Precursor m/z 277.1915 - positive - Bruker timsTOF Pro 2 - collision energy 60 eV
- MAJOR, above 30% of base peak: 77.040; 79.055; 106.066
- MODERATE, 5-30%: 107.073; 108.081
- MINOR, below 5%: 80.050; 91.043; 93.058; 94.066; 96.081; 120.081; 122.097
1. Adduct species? [M+H]+
2. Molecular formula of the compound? C16H24N2O2
3. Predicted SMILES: Cc1cncc(CN2CCCC2C2COCCC2O)c1
